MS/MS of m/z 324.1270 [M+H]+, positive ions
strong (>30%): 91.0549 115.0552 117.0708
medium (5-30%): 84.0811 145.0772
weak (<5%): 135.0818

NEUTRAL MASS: 323.1191
FORMULA: C16H21NO4S
DIAGNOSTIC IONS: 91.0549 = benzyl/tropylium, 84.0811 = tetrahydropyridinium (piperidine type)
RDBE: 7
GROUPS: carboxylic acid; sulfonamide; benzene ring; piperidine
SMILES: O=C(O)CC1CCCCN1S(=O)(=O)c1ccc2c(c1)CCC2
INSTRUMENT: Bruker timsTOF Pro 2
COLLISION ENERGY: 60 eV
CCS: 170.5
